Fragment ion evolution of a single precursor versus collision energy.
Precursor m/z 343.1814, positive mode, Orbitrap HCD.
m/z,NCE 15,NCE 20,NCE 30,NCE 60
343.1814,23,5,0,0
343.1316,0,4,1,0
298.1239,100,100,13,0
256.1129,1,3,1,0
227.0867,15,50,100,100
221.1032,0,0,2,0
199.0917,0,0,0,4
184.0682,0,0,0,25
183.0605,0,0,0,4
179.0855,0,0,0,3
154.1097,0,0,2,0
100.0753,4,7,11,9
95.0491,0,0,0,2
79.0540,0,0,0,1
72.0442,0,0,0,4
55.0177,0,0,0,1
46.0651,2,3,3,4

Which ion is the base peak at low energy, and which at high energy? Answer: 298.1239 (C18H17FNO2+) and 227.0867 (C15H12FO+), respectively.
{"adduct": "[M+H]+", "fragments": "298.1239 C18H17FNO2+, 227.0867 C15H12FO+, 184.0682 C13H9F+, 100.0753 C5H10NO+", "formula": "C20H23FN2O2", "smiles": "Cc1ccc(-c2ccc(C(=O)NCCC(=O)N(C)C)c(F)c2)cc1C"}
